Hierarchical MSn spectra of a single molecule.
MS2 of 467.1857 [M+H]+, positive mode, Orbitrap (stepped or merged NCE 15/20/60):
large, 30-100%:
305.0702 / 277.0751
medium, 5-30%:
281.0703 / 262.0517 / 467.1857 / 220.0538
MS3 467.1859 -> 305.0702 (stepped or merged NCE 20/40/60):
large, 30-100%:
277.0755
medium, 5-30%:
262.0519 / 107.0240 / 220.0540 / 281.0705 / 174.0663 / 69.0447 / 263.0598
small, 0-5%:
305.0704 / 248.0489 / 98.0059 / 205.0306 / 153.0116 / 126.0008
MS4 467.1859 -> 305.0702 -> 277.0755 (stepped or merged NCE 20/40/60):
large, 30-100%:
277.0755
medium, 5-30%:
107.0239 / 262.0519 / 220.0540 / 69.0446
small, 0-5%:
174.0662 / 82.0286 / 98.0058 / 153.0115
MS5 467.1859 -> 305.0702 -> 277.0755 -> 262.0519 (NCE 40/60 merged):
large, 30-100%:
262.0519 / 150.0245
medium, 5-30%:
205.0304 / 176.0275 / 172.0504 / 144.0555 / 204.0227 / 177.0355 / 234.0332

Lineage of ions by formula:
C23H27N6O3S+ -(C10H14N2)-> C13H13N4O3S+ -(CO)-> C12H13N4O2S+ -(CH3)-> C11H10N4O2S+
FORMULA: C23H26N6O3S
SMILES: Cn1c(=O)c2c(SCC(=O)N3CCN(c4ccccc4)CC3)nc(C3CC3)nc2n(C)c1=O
